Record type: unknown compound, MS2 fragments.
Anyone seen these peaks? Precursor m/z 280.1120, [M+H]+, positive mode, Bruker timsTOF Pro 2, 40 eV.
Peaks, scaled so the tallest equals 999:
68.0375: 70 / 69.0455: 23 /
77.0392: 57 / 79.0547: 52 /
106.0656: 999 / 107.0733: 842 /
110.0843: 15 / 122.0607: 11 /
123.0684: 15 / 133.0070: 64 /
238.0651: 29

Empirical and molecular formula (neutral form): C13H17N3O2S. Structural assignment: Cc1ccccc1NS(=O)(=O)c1cnn(C(C)C)c1. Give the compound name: N-(2-methylphenyl)-1-(propan-2-yl)-1H-pyrazole-4-sulfonamide.
